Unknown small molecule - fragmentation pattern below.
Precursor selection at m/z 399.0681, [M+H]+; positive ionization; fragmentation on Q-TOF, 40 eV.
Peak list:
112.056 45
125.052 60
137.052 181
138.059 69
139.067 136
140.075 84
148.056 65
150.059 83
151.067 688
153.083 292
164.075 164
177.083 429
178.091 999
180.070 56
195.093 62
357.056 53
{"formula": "C18H17Cl2FN2O3", "smiles": "O=C1CCN(CC(O)COc2c(Cl)cccc2Cl)c2ccc(F)cc2N1"}
